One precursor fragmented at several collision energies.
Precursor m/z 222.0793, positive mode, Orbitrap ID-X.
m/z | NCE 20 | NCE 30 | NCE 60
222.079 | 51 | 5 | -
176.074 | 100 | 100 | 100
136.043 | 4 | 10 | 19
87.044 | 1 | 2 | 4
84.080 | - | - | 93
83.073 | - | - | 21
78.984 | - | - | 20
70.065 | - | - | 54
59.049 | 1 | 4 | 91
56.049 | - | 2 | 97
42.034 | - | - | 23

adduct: [M+H]+
fragments: 176.074 C7H14NO2S+; 136.043 C4H10NO2S+; 84.080 C5H10N+; 83.073 C5H9N+; 78.984 CH3O2S+; 70.065 C4H8N+; 59.049 C3H7O+; 56.049 C3H6N+
formula: C8H15NO4S
smiles: CC(C)(C(=O)O)N1CCS(=O)(=O)CC1
